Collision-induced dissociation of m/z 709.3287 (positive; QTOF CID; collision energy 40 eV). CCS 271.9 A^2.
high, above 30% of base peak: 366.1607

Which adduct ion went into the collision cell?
[2M+Na]+
State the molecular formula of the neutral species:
C19H22FN3O2
